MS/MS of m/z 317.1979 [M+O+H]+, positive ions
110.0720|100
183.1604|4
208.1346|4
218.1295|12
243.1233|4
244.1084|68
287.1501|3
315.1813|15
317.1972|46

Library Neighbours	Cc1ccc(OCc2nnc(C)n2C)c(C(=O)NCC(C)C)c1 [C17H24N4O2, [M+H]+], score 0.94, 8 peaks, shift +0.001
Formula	C17H24N4O
Precursor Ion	C17H25N4O2+
Smiles	CC(C)(CN1CCC(O)(Cn2ccnn2)C1)c1ccccc1
Instrument	Bruker timsTOF Pro 2
Collision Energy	20 eV
Ccs	183.0
